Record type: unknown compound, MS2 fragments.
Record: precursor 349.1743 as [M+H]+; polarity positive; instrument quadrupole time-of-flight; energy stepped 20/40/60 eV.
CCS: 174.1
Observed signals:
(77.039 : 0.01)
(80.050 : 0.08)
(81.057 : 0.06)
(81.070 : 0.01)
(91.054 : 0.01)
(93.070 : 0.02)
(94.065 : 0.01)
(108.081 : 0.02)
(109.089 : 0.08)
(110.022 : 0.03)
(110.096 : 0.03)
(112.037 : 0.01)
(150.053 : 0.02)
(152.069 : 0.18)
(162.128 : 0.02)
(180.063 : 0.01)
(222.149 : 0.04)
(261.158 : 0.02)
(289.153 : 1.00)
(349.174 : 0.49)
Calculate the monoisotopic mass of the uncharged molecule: 348.1661
Write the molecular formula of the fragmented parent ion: C16H24F3N2O3+
Fragmentation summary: 289.153 C14H20F3N2O+; 222.149 C13H20NO2+; 152.069 C6H9F3N+; 110.096 C7H12N+; 109.089 C7H11N+; 81.057 C5H7N+; 80.050 C5H6N+
What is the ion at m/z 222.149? C13H20NO2+
Which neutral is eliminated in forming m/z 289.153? C2H4O2
Molecular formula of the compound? C16H23F3N2O3
Number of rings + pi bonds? 5
What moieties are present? ester; lactam; methoxy; tertiary amine; pyrrolidine; trifluoromethyl
Which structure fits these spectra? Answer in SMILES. COC(=O)C1C2CCCC2CN1C1CCCN(CC(F)(F)F)C1=O
